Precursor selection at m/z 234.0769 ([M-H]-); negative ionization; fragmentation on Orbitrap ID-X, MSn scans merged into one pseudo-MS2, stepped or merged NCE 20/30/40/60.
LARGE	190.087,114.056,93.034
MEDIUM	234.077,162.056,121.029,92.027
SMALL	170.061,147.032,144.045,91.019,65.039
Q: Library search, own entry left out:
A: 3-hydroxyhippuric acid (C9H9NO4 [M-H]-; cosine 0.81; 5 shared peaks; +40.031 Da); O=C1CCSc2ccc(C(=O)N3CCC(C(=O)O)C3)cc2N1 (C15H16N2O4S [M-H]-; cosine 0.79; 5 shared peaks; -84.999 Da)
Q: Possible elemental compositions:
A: C10H15F2NOS (-0.3 ppm), C12H13NO4 (-1.2 ppm), C7H14ClN5O2 (+2.4 ppm), C6H14N5O3P (+3.2 ppm), C7H13F4NO3 (+4.3 ppm); 6 CHNOPSFCl formulas within 5 ppm
Q: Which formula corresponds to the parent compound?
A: C12H13NO4
Q: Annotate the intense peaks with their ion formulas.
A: 190.087 C11H12NO2-; 170.061 C11H8NO-; 162.056 C9H8NO2-; 121.029 C7H5O2-; 114.056 C5H8NO2-; 93.034 C6H5O-; 92.027 C6H4O-
Q: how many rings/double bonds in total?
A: 7
Q: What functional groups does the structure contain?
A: carboxylic acid, amide, phenol, benzene ring, pyrrolidine
Q: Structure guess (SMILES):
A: O=C(O)C1CCCN1C(=O)c1ccccc1O
